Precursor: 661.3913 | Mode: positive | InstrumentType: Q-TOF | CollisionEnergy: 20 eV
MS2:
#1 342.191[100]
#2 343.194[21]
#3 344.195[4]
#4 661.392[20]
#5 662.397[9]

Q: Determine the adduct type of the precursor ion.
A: [2M+Na]+
Q: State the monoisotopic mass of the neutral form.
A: 319.2008
Q: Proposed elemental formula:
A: C16H25N5O2
